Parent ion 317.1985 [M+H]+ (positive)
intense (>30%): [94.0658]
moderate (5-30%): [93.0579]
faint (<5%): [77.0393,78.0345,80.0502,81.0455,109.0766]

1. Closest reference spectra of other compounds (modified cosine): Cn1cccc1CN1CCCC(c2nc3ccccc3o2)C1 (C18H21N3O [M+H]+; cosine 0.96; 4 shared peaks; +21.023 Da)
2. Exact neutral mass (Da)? 316.1899
3. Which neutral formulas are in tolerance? C9H26ClFN8O (+3.2 ppm), C17H24N4O2 (+4.1 ppm), C16H28O6 (+8.3 ppm); 19 CHNOPSFCl formulas within 10 ppm
4. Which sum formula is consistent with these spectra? C17H24N4O2
5. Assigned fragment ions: 94.0658 C6H8N+, 93.0579 C6H7N+
6. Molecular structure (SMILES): CCn1cc(C2OCCCC2C(=O)NCc2cccn2C)cn1
7. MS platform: Bruker timsTOF Pro 2
8. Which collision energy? 60 eV
9. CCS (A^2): 169.7
